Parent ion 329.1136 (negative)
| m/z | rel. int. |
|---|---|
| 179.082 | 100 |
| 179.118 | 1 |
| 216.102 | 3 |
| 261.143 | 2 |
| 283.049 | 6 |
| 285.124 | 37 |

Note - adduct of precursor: [M-H]-. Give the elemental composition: C17H18N2O5. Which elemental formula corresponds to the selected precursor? C17H17N2O5-. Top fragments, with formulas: 285.124 C16H17N2O3-, 283.049 C15H9NO5-, 179.082 C9H11N2O2-. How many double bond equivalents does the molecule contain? 10. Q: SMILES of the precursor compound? CCCc1nc(C(=O)N2CCOc3ccccc3C2C(=O)O)co1. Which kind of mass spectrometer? Orbitrap ID-X. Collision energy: 15% (normalized).
